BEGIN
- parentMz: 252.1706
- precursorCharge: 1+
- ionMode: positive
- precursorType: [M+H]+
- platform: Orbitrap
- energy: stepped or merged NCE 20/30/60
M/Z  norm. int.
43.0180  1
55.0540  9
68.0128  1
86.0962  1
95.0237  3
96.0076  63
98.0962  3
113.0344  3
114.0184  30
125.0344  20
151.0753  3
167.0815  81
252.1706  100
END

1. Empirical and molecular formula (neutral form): C13H21N3O2
2. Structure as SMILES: CC(CNC(=O)c1cocn1)CN1CCCCC1
